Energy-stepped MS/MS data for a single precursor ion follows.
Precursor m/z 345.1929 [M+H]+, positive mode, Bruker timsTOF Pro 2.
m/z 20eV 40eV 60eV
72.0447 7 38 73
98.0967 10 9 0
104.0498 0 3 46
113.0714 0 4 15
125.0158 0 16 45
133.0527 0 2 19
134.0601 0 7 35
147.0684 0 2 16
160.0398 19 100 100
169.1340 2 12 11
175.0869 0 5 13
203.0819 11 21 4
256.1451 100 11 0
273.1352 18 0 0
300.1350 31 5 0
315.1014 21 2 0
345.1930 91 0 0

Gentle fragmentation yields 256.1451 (C15H18N3O+) as the main ion, while stronger fragmentation makes 160.0398 (C9H6NO2+) the main ion.
fragments	300.1350 C16H18N3O3+, 273.1352 C14H17N4O2+, 256.1451 C15H18N3O+, 203.0819 C11H11N2O2+, 175.0869 C10H11N2O+, 169.1340 C9H17N2O+, 160.0398 C9H6NO2+, 134.0601 C8H8NO+
formula	C18H24N4O3
smiles	Cc1ccc2oc(C(=O)N3CCN(C(=O)N(C)C)CC3(C)C)cc2n1
